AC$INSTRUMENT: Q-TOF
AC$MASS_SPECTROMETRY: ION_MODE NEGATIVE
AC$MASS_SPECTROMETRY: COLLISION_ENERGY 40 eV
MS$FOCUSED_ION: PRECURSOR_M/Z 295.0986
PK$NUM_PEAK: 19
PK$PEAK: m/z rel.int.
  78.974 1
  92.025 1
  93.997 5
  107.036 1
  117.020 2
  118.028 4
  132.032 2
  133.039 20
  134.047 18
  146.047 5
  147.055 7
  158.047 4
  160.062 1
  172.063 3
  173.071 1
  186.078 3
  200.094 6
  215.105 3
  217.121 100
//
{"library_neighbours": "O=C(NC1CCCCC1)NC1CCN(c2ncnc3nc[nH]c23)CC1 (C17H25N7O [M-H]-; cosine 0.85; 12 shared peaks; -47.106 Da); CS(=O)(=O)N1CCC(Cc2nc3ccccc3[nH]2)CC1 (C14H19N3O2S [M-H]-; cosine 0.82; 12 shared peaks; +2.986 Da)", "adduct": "[M-H]-", "candidate_formulas": "C11H16N6O2S (+1.1 ppm), C10H17F5O4 (+4.0 ppm), C6H16F4N6OS (+5.5 ppm); 38 CHNOPSFCl formulas within 10 ppm", "formula": "C11H16N6O2S", "diagnostic_ions": "134.047 = deprotonated adenine", "smiles": "c12ncnc(NCC3CCCN3S(C)(=O)=O)c1[nH]cn2"}
